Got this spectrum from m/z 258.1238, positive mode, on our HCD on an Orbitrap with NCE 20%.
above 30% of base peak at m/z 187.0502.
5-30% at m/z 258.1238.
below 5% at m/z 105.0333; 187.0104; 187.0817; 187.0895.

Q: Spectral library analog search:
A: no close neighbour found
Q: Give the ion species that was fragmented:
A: [M+H]+
Q: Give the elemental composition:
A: C14H15N3O2
Q: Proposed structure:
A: c1(-c2ccccc2C(=O)N2CCCC2)nnc(C)o1
